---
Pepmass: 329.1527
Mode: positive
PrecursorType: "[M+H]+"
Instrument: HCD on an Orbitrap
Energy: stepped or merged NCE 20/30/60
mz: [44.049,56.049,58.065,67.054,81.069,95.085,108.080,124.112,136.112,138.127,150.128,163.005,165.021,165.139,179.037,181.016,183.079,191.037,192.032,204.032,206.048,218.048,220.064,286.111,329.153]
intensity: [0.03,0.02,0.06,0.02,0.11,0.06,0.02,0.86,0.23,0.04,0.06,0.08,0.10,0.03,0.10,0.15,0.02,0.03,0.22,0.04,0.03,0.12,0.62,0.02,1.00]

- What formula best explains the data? C18H21ClN4
- Assigned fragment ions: 220.064 C11H11ClN3+; 218.048 C11H9ClN3+; 192.032 C9H7ClN3+; 165.021 C8H6ClN2+; 163.005 C8H4ClN2+; 136.112 C9H14N+; 124.112 C8H14N+; 81.069 C6H9+
- Which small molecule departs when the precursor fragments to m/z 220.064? C7H11N
- Identify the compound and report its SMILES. C1C2CCCC2CN1C1CN(c2cnc3cc(Cl)ccc3n2)C1
